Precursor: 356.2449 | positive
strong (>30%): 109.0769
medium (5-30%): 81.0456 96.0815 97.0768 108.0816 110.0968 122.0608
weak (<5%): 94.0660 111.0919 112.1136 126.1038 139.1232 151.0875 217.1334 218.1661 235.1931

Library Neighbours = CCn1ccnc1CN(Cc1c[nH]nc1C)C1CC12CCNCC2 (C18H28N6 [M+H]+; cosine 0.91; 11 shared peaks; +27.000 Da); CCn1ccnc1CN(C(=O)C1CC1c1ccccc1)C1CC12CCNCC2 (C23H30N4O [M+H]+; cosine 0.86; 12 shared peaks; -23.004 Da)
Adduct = [M+H]+
Formula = C20H29N5O
Fragments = 122.0608 C7H8NO+; 109.0769 C6H9N2+; 108.0816 C7H10N+
Rdbe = 9
Smiles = CCn1ccnc1CN(Cc1nc(C)ccc1O)C1CC12CCNCC2
Instrument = Bruker timsTOF Pro 2
Collision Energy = 40 eV
Ccs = 183.0
